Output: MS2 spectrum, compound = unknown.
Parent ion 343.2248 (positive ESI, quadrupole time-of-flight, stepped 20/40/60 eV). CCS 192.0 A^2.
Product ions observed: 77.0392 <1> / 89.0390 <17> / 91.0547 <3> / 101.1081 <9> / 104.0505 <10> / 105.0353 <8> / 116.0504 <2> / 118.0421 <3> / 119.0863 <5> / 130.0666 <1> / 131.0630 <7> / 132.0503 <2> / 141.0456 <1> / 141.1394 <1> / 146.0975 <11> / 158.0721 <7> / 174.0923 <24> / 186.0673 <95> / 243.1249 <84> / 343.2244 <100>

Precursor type [M+H]+; M(neutral) = 343.2248 - 1.0073 = 342.2175 Da.
The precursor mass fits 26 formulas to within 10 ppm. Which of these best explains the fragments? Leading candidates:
C18H26N6O +2.1 ppm, 97%
C13H26F4N6 +5.9 ppm, 73%
C18H31FN2OS +10.0 ppm, 55%
C18H26N6O explains m/z 105.0353 as C7H5O+, a fragment for which C13H26F4N6 has no subformula.
Best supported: C18H26N6O, mass error +2.1 ppm, RDBE 9.
Top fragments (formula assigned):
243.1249 C13H15N4O+, loss of C5H12N2
186.0673 C10H8N3O+, loss of C8H19N3
174.0923 C11H12NO+, loss of C7H15N5
158.0721 C9H8N3+, loss of C9H19N3O
146.0975 C10H12N+, loss of C8H15N5O
105.0353 C7H5O+, loss of C11H22N6; benzoyl
104.0505 C7H6N+, loss of C11H21N5O
101.1081 C5H13N2+, loss of C13H14N4O
89.0390 C7H5+, loss of C11H22N6O
Answer: C18H26N6O, CC(CNC(=O)c1ccc(Cn2cncn2)cc1)N1CCN(C)CC1
